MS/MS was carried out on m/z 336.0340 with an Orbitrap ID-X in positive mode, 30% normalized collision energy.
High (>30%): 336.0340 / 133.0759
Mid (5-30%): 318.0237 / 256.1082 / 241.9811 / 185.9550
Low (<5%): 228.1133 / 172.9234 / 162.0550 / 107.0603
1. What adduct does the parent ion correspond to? [M+H]+
2. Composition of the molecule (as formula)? C14H14BrN3O2
3. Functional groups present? amide, aniline nitrogen, pyridine, furan, aryl bromide
4. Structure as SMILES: CN(C(=O)c1ccc(Br)o1)C1CN(c2ccccn2)C1
